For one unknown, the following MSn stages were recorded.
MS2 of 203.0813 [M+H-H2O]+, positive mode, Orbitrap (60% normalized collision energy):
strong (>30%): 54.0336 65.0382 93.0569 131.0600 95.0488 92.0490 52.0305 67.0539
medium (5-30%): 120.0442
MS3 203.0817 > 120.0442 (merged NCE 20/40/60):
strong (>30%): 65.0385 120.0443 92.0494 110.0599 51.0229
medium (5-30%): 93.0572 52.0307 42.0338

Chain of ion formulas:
C11H11N2O2+ -(C4H5NO)-> C7H6NO+
- Formula: C11H12N2O3
- Best-matching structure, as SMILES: Cc1c(C(=O)O)cc(C)n1-c1cc(C)on1
